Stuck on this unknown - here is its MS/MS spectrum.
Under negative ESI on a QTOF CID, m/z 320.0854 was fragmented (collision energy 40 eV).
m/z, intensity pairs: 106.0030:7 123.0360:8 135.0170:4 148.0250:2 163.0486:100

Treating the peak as [M-H]- leaves a neutral of 320.0854 + 1.0073 = 321.0927 Da.
65 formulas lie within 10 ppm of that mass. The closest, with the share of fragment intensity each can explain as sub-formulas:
C10H19N5O3S2 -0.8 ppm, 100%
C13H15F4N3S +1.2 ppm, 100%
C12H14F3N3O4 -3.0 ppm, 100%
C8H10F3N9O2 +5.4 ppm, 100%
Equal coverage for C12H14F3N3O4 and C10H19N5O3S2 in the MS/MS; the formula we report is C12H14F3N3O4 (-3.0 ppm, RDBE 6).
Sub-formulas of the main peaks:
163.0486 C6H6F3N2-, loss of C6H7NO4
135.0170 C4H2F3N2-, loss of C8H11NO4
123.0360 C6H4FN2-, loss of C6H9F2NO4
Structural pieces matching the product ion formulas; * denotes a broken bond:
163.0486 *c1cnn(CC)c1C(F)(F)F
135.0170 *c1cnn(*)c1C(F)(F)F
The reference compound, CCn1ncc(C(=O)N2CCOC(C(=O)O)C2)c1C(F)(F)F, has the formula C12H14F3N3O4.
